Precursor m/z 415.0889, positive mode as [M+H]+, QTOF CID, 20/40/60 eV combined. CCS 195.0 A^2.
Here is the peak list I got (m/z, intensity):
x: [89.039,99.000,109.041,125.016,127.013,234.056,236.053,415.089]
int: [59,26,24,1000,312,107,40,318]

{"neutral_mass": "414.0805", "formula": "C21H19ClN2O3S", "rdbe": "13", "smiles": "O=c1ccc(NS(=O)(=O)c2ccc3c(c2)CCC3)cn1Cc1ccccc1Cl"}
